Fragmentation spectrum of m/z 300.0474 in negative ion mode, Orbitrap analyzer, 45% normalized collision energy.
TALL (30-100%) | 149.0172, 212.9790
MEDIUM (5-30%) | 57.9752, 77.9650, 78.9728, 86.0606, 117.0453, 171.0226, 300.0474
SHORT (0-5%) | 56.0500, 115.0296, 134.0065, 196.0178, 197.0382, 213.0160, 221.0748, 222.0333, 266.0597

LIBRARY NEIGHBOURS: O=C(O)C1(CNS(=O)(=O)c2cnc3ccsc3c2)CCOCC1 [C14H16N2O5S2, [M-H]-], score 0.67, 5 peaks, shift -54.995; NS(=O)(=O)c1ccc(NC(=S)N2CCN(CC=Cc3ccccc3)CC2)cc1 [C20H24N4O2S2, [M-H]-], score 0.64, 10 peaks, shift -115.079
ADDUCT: [M-H]-
CANDIDATE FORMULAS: C13H14Cl2FN3 (-0.7 ppm), C11H15N3O3S2 (-2.7 ppm), C11H12F5NOS (-4.3 ppm); 26 CHNOPSFCl formulas within 5 ppm
FORMULA: C11H15N3O3S2
SMILES: NS(=O)(=O)c1ccc(NC(=S)N2CCOCC2)cc1
NAME: N-(4-sulfamoylphenyl)morpholine-4-carbothioamide
